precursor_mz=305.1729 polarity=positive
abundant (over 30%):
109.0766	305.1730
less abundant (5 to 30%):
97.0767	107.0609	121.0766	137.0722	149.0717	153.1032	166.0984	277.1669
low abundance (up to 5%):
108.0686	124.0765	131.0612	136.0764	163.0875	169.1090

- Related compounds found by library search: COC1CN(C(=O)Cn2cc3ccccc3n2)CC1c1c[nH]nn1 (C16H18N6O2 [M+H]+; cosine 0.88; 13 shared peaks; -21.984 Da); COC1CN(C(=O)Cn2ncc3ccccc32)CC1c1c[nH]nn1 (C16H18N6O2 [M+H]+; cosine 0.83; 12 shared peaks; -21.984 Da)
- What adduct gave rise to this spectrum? [M+H]+
- Computed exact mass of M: 304.1648
- Molecular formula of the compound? C14H20N6O2
- Enter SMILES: COC1CN(C(=O)Cn2nc(C)cc2C)CC1c1c[nH]nn1
- Instrument: Bruker timsTOF Pro 2
- CE: 20 eV
- CCS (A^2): 167.4
